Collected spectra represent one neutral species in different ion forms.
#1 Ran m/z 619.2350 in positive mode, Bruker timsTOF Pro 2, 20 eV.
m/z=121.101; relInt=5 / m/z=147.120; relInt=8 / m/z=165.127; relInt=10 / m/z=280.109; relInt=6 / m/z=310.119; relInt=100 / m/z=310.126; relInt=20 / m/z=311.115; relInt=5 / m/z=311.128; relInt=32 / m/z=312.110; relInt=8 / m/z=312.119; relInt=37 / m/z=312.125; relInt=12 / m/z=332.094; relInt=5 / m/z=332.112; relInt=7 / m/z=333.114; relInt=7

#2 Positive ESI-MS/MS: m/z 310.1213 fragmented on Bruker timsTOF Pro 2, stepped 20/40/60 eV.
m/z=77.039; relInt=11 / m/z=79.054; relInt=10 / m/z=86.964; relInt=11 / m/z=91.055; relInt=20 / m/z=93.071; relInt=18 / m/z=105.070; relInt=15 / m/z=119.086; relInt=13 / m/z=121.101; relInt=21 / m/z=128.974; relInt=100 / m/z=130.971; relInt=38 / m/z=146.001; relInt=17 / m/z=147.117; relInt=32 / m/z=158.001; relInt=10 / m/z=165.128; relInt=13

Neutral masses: 309.1139 from 619.2350 as [2M+H]+, 309.1140 from 310.1213 as [M+H]+.
What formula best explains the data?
C16H20ClNO3
Exercise: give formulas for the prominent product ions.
from the [M+H]+ precursor, 147.117 C11H15+, 128.974 C5H2ClO2+, 121.101 C9H13+, 93.071 C7H9+, 91.055 C7H7+
Putative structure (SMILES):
O=C(c1ccoc1Cl)N1CC2(CCC2)C1C1CCOCC1
